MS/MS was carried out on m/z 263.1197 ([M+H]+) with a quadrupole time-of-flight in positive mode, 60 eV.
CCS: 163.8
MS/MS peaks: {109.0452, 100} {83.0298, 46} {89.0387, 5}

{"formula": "C14H15FN2O2", "smiles": "CCCc1nc(C(=O)NCc2ccc(F)cc2)co1", "name": "N-[(4-fluorophenyl)methyl]-2-propyl-1,3-oxazole-4-carboxamide"}
